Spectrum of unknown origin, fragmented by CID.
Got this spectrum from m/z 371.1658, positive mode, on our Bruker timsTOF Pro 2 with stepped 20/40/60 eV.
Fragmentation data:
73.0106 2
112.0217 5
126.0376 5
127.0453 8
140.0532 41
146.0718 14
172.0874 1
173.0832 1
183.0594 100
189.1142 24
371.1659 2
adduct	[M+H]+
formula	C18H22N6OS
smiles	C(=O)(NCC(C)c1ncc(C)s1)N1CCN(c2ncccc2C#N)CC1
name	4-(3-cyanopyridin-2-yl)-N-[2-(5-methyl-1,3-thiazol-2-yl)propyl]piperazine-1-carboxamide
